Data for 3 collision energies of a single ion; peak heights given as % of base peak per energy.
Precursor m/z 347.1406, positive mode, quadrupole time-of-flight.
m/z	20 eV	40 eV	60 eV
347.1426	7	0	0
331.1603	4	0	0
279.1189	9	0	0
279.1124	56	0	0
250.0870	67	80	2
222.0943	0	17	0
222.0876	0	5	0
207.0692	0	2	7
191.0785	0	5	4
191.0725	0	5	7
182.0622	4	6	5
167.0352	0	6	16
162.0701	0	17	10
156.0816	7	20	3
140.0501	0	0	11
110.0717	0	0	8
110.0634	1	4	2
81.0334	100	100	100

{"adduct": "[M+H]+", "fragments": "279.1124 C17H15N2O2+, 250.0870 C13H13FNO3+, 222.0943 C12H13FNO2+, 162.0701 C10H9FN+, 156.0816 C8H11FNO+, 140.0501 C7H7FNO+, 81.0334 C5H5O+", "formula": "C18H19FN2O4", "smiles": "COc1cc(F)ccc1N(C)C(=O)C1CC(=O)N(Cc2ccco2)C1"}
